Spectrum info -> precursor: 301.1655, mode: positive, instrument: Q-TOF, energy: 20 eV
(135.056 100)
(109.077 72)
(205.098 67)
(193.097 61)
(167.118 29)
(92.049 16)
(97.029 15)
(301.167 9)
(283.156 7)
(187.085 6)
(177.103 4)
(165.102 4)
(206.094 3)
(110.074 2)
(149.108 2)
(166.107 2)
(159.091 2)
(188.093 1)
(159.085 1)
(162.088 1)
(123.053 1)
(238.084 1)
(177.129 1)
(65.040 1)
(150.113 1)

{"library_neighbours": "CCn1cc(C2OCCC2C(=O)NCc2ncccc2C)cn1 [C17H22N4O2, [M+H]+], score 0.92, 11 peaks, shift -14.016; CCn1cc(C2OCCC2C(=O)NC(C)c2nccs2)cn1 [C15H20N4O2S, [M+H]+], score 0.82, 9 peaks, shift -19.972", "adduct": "[M+H]+", "candidate_formulas": "C16H20N4O2 (-1.3 ppm), C11H21ClN8 (+1.5 ppm), C13H21FN4O3 (-5.1 ppm), C10H22F2N4O4 (-9.0 ppm); 26 CHNOPSFCl formulas within 10 ppm", "formula": "C16H20N4O2", "groups": "amide, pyridine, pyrazole", "smiles": "CCn1cc(C2OCCC2C(=O)NCc2ccccn2)cn1"}
